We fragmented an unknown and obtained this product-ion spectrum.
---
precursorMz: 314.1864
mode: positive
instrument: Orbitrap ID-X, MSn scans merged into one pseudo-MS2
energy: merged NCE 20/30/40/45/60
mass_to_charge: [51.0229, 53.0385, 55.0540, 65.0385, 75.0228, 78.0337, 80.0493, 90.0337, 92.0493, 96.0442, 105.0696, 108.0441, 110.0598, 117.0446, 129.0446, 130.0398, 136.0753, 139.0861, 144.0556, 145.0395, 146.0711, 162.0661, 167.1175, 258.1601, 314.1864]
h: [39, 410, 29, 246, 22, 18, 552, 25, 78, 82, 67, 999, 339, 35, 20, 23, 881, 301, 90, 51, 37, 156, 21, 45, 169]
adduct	[M+H]+
formula	C18H23N3O2
smiles	CCOc1ncccc1CN(C)C(=O)NCCc1ccccc1
name	3-[(2-ETHOXYPYRIDIN-3-YL)METHYL]-3-METHYL-1-(2-PHENYLETHYL)UREA
